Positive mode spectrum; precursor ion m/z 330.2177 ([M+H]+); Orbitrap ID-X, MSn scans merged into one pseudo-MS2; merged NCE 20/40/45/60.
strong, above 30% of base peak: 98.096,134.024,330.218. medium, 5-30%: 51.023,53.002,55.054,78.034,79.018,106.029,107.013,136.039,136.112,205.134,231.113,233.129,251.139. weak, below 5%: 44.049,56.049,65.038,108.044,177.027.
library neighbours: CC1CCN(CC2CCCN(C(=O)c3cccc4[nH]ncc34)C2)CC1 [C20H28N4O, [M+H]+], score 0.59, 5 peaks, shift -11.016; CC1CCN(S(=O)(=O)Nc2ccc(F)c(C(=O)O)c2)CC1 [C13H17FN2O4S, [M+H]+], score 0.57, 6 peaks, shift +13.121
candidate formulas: C19H27N3O2 (+0.3 ppm), C11H29ClFN7O (-0.6 ppm), C9H25F2N9O2 (+1.5 ppm), C14H27F4N3O (+4.2 ppm), C12H24FN9O (+5.0 ppm); 12 CHNOPSFCl formulas within 5 ppm
formula: C19H27N3O2
smiles: C1CCCN(C(=O)c2cncc(C(=O)N3CCCCCC3)c2)CC1
